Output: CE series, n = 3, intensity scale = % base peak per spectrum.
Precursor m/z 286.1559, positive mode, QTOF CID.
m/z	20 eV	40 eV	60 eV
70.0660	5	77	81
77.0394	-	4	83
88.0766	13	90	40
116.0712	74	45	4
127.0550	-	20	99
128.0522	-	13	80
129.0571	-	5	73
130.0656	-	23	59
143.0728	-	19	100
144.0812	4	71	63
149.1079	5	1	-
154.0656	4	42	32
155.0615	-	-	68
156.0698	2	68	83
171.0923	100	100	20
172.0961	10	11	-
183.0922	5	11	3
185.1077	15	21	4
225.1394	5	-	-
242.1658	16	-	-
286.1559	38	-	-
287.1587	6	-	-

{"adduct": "[M+H]+", "fragments": "242.1658 C15H20N3+, 185.1077 C12H13N2+, 183.0922 C12H11N2+, 171.0923 C11H11N2+, 156.0698 C10H8N2+, 155.0615 C10H7N2+, 154.0656 C11H8N+, 116.0712 C5H10NO2+", "formula": "C16H19N3O2", "smiles": "CCC(C(=O)O)N1CCc2c(cnn2-c2ccccc2)C1"}
